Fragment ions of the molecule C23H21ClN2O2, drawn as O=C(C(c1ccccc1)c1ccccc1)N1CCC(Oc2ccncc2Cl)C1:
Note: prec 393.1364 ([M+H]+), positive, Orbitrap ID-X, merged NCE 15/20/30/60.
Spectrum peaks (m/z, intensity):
68.0492:2[C4H6N+] 70.0649:100[C4H8N+] 91.0539:5[C7H7+] 118.0648:11[C8H8N+] 130.0052:29[C5H5ClNO+] 131.0853:3 152.0617:4 158.0961:22[C11H12N+] 159.1038:2[C11H13N+] 165.0697:4[C13H9+] 167.0854:31[C13H11+] 264.1382:39[C18H18NO+] 287.0949:9[C16H16ClN2O+] 393.1360:59[C23H22ClN2O2+]
